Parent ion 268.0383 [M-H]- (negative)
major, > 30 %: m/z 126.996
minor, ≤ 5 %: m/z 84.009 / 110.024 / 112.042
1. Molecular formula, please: C12H12ClNO4
2. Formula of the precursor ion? C12H11ClNO4-
3. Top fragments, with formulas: 126.996 C6H4ClO-
4. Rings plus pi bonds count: 7
5. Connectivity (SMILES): O=C(COc1ccccc1Cl)NC1(C(=O)O)CC1
6. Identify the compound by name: 1-[2-(2-chlorophenoxy)acetamido]cyclopropane-1-carboxylic acid
7. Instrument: Bruker timsTOF Pro 2
8. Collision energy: 40 eV
9. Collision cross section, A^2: 161.7
